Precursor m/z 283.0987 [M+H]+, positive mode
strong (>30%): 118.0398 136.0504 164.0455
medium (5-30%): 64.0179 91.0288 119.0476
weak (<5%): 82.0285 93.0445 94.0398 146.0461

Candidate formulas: C8H19N4O3PS (-0.4 ppm), C15H19FS2 (+0.7 ppm), C15H11FN4O (-0.9 ppm), C7H13ClF2N8 (-2.0 ppm), C11H20Cl2N2O2 (+4.4 ppm); 18 CHNOPSFCl formulas within 5 ppm
Identify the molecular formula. C15H11FN4O
2D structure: O=C(c1ccnc2nc[nH]c12)N1CCc2ccc(F)cc21
Which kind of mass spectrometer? Orbitrap ID-X
Energy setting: NCE 60
